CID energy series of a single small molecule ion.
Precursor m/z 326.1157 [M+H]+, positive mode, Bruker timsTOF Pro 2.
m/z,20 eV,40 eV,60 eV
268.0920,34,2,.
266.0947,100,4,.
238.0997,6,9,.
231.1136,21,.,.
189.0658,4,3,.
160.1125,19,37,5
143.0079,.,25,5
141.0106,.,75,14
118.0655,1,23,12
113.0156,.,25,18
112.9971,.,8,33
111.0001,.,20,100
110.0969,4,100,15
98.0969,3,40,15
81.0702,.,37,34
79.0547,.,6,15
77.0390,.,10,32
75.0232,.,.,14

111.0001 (C6H4Cl+) becomes the base peak at high energy, while 266.0947 (C14H17ClNO2+) holds that role at low energy.
1. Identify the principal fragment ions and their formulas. 266.0947 C14H17ClNO2+; 141.0106 C7H6ClO+; 118.0655 C8H8N+; 113.0156 C6H6Cl+; 111.0001 C6H4Cl+; 110.0969 C7H12N+; 98.0969 C6H12N+; 81.0702 C6H9+
2. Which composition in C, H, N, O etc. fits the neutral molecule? C16H20ClNO4
3. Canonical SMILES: c1(Cl)ccc(OCC(=O)NC2(C(=O)OC)CCCCC2)cc1
